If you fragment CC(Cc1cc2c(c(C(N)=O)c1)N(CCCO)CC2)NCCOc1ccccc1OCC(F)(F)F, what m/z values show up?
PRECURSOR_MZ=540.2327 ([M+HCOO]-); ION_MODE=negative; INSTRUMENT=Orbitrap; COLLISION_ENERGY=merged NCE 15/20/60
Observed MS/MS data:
44.998:100 108.021:3 109.029:3[C6H5O2-] 434.208:12[C25H28N3O4-] 454.213:3[C25H29FN3O4-] 474.221:4[C25H30F2N3O4-] 494.226:13[C25H31F3N3O4-]
